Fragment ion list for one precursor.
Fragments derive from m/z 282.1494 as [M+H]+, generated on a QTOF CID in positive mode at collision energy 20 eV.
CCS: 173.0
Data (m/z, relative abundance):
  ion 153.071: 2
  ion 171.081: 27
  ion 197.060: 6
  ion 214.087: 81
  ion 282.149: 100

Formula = C18H19NO2
Smiles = O=C(NC1CCCC1)c1cccc(Oc2ccccc2)c1
Name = N-cyclopentyl-3-phenoxybenzamide
